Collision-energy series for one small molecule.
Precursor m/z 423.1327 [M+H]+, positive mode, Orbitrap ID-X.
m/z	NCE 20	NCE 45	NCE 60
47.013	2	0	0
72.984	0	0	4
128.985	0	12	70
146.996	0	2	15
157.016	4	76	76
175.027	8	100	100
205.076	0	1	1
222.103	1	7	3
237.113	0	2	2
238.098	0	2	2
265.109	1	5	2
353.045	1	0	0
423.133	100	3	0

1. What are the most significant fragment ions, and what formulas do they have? 157.016 C6H6ClN2O+; 128.985 C4H2ClN2O+
2. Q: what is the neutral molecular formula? C21H19ClN6O2
3. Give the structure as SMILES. CCn1cc(Cl)c(C(=O)N2CCc3c(nc4cc(-c5ccccc5)[nH]n4c3=O)C2)n1
